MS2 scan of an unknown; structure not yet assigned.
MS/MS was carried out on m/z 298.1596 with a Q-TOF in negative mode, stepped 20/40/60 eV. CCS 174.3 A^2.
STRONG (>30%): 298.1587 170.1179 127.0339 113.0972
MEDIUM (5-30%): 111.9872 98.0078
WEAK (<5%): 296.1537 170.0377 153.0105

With [M-H]- as the ion type, we get M = 298.1596 + 1.0073 = 299.1669.
Even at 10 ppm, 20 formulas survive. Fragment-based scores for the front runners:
C14H25N3O2S +0.4 ppm, 97%
C11H23F2N3O4 +4.1 ppm, 83%
C12H24F3N3S +8.6 ppm, 87%
C10H21N9S +9.4 ppm, 88%
Record: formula C14H25N3O2S; mass accuracy +0.4 ppm; RDBE 4; chosen by fragment support.
So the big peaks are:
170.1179 C9H16NO2-, loss of C5H8N2S
127.0339 C5H7N2S-, loss of C9H17NO2
113.0972 C7H13O-, loss of C7H11N3OS
98.0078 C4H4NS-, loss of C10H20N2O2
The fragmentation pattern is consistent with Cc1ncc(CNC(=O)NCC(C)(C)C(O)C(C)C)s1, formula C14H25N3O2S.
Stereochemistry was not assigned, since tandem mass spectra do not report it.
